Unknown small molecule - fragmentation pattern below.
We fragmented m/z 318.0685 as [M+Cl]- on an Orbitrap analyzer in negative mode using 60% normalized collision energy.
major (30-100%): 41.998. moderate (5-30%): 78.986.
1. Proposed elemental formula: C12H17N3O3S
2. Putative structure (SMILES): CC(C)c1ccc(C(=O)N=C(N)N)cc1S(C)(=O)=O
